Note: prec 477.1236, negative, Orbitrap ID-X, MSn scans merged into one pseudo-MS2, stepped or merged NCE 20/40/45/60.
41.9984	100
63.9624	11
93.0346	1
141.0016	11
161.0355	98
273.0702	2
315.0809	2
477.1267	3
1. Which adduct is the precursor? [M-H]-
2. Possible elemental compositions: C26H19N6O2P (+0.3 ppm), C24H22N4O5S (-0.4 ppm), C16H26F3N2O9P (-4.0 ppm); 197 CHNOPSFCl formulas within 5 ppm
3. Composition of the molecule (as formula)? C24H22N4O5S
4. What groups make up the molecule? amide, aniline nitrogen, sulfonamide, benzene ring, pyrimidine
5. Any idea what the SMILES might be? Cc1ccc(NC(=O)CCn2c(=O)[nH]c(=O)c3ccccc32)cc1NS(=O)(=O)c1ccccc1
